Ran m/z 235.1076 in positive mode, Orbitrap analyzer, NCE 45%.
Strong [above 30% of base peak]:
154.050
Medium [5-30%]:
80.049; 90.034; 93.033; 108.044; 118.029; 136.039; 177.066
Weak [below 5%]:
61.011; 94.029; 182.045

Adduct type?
[M+H-H2O]+
Formula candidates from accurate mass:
C12H16N2O4 (-0.5 ppm), C12H22ClFS (-2.3 ppm), C7H17ClN6O2 (+2.9 ppm), C13H17FN2S (+4.9 ppm); 5 CHNOPSFCl formulas within 5 ppm
From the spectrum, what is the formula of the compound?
C12H16N2O4
Structure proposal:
Cc1nc(C(=O)N(C)CC(C)O)ccc1C(=O)O
